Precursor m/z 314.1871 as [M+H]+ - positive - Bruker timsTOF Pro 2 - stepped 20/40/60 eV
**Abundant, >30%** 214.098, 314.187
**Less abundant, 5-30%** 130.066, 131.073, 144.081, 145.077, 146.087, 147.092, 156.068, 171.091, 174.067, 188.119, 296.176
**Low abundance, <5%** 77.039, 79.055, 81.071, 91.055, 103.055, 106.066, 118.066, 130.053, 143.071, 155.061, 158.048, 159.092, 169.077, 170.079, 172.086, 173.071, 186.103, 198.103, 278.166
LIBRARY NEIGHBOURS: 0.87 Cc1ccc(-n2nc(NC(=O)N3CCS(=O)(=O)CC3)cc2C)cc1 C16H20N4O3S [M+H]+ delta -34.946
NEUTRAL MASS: 313.1790
FORMULA: C18H23N3O2
RDBE: 9
GROUPS: amide; alcohol; benzene ring; pyrazole
SMILES: Cc1ccc(-n2nc(NC(=O)C(C)(O)C3CCC3)cc2C)cc1
